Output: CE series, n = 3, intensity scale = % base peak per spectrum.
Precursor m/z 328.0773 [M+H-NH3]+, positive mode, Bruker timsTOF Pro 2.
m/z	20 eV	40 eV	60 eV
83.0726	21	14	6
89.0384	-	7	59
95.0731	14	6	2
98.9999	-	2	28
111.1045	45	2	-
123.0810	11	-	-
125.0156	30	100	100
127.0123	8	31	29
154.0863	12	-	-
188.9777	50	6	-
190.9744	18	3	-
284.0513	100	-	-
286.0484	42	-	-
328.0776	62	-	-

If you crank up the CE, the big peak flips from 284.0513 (C13H15ClNO2S+) to 125.0156 (C7H6Cl+).
Q: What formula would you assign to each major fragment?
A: 284.0513 C13H15ClNO2S+, 188.9777 C7H6ClO2S+, 125.0156 C7H6Cl+, 123.0810 C8H11O+, 111.1045 C7H13N+, 95.0731 C6H9N+, 89.0384 C7H5+, 83.0726 C5H9N+
Q: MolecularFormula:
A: C15H21ClN2O3S
Q: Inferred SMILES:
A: C1CC(CC(N)=O)CCN(S(=O)(=O)c2ccc(Cl)cc2C)C1
